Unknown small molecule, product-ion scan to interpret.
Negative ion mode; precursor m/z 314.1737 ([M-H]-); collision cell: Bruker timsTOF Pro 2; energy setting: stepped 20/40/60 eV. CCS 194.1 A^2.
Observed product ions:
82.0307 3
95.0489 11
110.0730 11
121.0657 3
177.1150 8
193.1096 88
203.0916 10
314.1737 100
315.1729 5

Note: [M-H]- assumed; M = 314.1737 + 1.0073 = 315.1810 Da.
Accurate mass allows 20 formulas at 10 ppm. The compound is C15H21N7O (+0.7 ppm, 9 rings plus double bonds).
Top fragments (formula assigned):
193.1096 C9H13N4O-, loss of C6H7N3
177.1150 C9H13N4-, loss of C6H7N3O
110.0730 C5H8N3-, loss of C10H12N4O
82.0307 C4H4NO-, loss of C11H16N6
Fragment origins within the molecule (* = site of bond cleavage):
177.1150 *CN1CCn2c(nnc2C2CC2)C1
110.0730 *Nc1cc(C)nn1C
Solution: 2-{3-cyclopropyl-5H,6H,7H,8H-[1,2,4]triazolo[4,3-a]pyrazin-7-yl}-N-(1,3-dimethyl-1H-pyrazol-5-yl)acetamide (C15H21N7O), SMILES c1(NC(=O)CN2CCn3c(nnc3C3CC3)C2)cc(C)nn1C.
